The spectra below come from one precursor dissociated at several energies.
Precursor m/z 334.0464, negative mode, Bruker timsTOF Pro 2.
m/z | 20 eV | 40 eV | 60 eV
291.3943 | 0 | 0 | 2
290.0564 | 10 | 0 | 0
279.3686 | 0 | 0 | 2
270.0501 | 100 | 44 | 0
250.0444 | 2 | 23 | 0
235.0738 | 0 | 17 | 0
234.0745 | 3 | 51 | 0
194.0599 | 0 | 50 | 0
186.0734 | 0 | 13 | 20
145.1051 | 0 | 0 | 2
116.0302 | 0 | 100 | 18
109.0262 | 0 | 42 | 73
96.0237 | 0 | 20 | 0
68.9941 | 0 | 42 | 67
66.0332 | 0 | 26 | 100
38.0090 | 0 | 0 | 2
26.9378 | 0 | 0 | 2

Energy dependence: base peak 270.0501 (C13H11ClF2NO-) at low CE -> 66.0332 (C4H4N-) at high CE.
Ion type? [M-H]-
What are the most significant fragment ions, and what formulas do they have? 270.0501 C13H11ClF2NO-, 250.0444 C13H10ClFNO-, 116.0302 C5H4F2N-, 109.0262 C4H4F3-, 68.9941 CF3-, 66.0332 C4H4N-
Empirical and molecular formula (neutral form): C14H13ClF3NO3
Elucidated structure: Cc1ccc(C(=O)N2CCC(C(=O)O)(C(F)(F)F)C2)c(Cl)c1
Identified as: 1-(2-chloro-4-methylbenzoyl)-3-(trifluoromethyl)pyrrolidine-3-carboxylic acid
